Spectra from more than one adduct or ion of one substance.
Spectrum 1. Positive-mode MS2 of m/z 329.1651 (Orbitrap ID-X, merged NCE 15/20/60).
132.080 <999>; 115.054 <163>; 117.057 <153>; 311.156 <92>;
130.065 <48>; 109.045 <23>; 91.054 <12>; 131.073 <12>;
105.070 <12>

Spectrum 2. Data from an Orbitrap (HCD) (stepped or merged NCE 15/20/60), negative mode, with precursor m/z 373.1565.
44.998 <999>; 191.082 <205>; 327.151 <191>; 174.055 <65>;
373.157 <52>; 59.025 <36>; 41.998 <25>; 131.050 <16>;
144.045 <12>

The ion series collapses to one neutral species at 328.1578 from 329.1651 as [M+H]+, 328.1583 from 373.1565 as [M+HCOO]-.
1. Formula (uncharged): C19H21FN2O2
2. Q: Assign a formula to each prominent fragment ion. from the [M+HCOO]- precursor, 327.151 C19H20FN2O2-; 191.082 C10H11N2O2-; 174.055 C10H8NO2-; 59.025 CH3N2O-
3. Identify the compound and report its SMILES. CC(Cc1ccccc1F)NC(=O)NC1Cc2ccccc2C1O
